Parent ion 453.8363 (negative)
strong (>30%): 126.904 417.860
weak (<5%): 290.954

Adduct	[M+Cl]-
Formula	C12H7I2N
Fragments	417.860 C12H6I2N-
Class	Organoheterocyclic compounds > Indoles and derivatives
Name	3,6-Diiodo-9H-carbazole
Smiles	Ic1ccc2[nH]c3ccc(I)cc3c2c1
Instrument	Orbitrap ID-X
Collision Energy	NCE 15/20/60 merged
